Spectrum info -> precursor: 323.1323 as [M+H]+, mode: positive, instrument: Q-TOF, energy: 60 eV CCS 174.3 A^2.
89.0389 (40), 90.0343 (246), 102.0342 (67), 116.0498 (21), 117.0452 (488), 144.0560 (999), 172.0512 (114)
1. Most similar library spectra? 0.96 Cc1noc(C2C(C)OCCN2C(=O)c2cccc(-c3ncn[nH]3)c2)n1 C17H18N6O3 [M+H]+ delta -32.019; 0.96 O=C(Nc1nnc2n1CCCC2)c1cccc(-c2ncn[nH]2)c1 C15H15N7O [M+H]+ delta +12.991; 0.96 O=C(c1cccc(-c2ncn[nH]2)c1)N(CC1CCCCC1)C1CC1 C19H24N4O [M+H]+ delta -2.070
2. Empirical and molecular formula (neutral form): C15H16F2N4O2
3. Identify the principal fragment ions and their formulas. 144.0560 C8H6N3+, 102.0342 C7H4N+, 90.0343 C6H4N+
4. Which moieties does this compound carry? amide, alcohol, benzene ring, piperidine
5. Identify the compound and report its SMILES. O=C(c1cccc(-c2ncn[nH]2)c1)N1CCC(O)(C(F)F)CC1
